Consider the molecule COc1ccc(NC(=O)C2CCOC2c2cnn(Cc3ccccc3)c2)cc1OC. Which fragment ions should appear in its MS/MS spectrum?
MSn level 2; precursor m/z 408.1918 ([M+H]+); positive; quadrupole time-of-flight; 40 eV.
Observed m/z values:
**s > 30 %** 91.0552 [C7H7+]
**m 5–30 %** 121.0769 [C7H9N2+] 139.0874 [C7H11N2O+] 192.0662 [C10H10NO3+] 232.1001 [C13H14NO3+]
**w ≤ 5 %** 152.0714 [C8H10NO2+] 153.0791 [C8H11NO2+]
CCS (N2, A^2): 210.3
